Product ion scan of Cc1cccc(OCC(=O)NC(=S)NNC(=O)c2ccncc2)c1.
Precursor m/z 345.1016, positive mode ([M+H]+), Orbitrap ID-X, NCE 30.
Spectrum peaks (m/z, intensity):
mz:
79.041, 105.045, 121.039, 122.047, 138.066, 140.016, 165.012, 180.023
height:
5, 3, 3, 27, 10, 2, 8, 100
assignment:
C5H5N+, C6H5N2+, C6H5N2O+, C6H6N2O+, C6H8N3O+, -, C7H5N2OS+, C7H6N3OS+
